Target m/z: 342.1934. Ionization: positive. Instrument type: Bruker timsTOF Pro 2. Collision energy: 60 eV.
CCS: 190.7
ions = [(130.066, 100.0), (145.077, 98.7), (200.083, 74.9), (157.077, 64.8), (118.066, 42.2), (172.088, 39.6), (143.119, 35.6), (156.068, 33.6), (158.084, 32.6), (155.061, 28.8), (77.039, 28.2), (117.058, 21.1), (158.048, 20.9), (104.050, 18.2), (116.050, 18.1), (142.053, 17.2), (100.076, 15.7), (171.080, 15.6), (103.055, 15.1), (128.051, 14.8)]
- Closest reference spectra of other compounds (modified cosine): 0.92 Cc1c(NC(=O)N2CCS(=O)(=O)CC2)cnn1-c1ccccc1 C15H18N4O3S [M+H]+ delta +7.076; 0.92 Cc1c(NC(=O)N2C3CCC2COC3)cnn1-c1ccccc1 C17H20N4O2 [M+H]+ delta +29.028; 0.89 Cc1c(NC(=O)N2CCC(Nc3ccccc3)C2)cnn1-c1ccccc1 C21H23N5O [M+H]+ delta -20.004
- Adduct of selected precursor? [M+H]+
- Formula: C18H23N5O2
- Can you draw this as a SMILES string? Cc1c(NC(=O)N2CCN3CCOCC3C2)cnn1-c1ccccc1
